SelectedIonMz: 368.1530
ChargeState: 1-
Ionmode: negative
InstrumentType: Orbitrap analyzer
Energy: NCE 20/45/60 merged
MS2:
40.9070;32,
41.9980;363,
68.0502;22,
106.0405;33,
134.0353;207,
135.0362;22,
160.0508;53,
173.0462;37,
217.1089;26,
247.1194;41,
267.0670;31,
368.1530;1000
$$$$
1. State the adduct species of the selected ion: [M-H]-
2. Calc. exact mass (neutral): 369.1601
3. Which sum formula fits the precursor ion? C19H19FN5O2-
4. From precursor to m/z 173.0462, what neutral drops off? C11H14FNO
5. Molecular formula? C19H20FN5O2
6. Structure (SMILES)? Fc1ccc(-c2noc(-c3ccc(NCCN4CCOCC4)nc3)n2)cc1
7. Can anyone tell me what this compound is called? 5-[3-(4-FLUOROPHENYL)-1,2,4-OXADIAZOL-5-YL]-N-[2-(MORPHOLIN-4-YL)ETHYL]PYRIDIN-2-AMINE
